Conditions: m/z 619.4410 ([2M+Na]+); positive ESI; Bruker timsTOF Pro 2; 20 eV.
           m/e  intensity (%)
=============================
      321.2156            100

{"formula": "C16H30N2O3", "precursor_ion": "C32H60N4NaO6+"}
